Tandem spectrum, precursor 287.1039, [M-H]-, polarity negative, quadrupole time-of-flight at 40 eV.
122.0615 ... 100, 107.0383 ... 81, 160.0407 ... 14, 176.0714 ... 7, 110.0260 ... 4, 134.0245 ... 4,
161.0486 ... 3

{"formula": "C15H16N2O4", "fragments": "160.0407 C9H6NO2-; 122.0615 C7H8NO-; 107.0383 C6H5NO-", "smiles": "COc1cccc(NC(=O)CCNC(=O)c2ccoc2)c1", "name": "3-[(furan-3-yl)formamido]-N-(3-methoxyphenyl)propanamide"}
